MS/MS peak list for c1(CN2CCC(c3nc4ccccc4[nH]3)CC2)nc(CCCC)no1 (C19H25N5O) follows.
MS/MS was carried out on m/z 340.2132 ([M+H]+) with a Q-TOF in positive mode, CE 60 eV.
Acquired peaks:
+ <5%:
68.050 [C4H6N+] / 80.050 [C5H6N+]
++ 5-30%:
81.058 [C5H7N+] / 94.066 [C6H8N+] / 119.061 [C7H7N2+] / 156.069 [C10H8N2+] / 171.092 [C11H11N2+]
+++ >30%:
96.081 [C6H10N+]
CCS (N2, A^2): 183.3
